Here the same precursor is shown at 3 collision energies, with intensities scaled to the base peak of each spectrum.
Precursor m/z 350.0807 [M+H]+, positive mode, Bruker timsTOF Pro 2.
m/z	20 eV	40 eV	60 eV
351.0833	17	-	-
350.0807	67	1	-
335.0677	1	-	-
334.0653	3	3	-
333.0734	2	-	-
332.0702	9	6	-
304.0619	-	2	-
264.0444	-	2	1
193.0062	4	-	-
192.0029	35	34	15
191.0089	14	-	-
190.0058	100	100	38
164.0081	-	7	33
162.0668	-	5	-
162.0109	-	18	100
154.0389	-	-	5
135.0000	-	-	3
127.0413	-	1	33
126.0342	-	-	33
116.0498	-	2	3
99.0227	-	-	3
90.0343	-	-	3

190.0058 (C10H5ClNO+) dominates at low energy and 162.0109 (C9H5ClN+) at high energy.
Exercise: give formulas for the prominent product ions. 190.0058 C10H5ClNO+, 162.0109 C9H5ClN+, 127.0413 C9H5N+, 126.0342 C9H4N+
Q: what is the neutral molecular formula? C18H12ClN5O
Assigned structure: O=C(Nc1ccc(-c2nnc[nH]2)cc1)c1ccc(Cl)c2cccnc12
